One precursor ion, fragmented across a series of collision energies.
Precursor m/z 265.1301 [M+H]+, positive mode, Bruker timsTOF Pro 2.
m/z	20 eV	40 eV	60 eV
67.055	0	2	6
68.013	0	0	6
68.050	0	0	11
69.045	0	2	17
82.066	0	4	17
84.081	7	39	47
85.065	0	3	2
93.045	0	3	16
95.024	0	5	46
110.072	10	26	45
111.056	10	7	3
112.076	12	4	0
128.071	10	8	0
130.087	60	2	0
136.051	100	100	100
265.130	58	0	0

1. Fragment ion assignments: 136.051 C6H6N3O+, 130.087 C6H12NO2+, 112.076 C6H10NO+, 110.072 C5H8N3+, 95.024 C4H3N2O+, 93.045 C5H5N2+, 84.081 C5H10N+, 82.066 C5H8N+
2. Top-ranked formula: C12H16N4O3
3. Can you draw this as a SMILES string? Cc1nccc(NC(=O)N2CCC(C)(C(=O)O)C2)n1
4. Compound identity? 3-methyl-1-[(2-methylpyrimidin-4-yl)carbamoyl]pyrrolidine-3-carboxylic acid
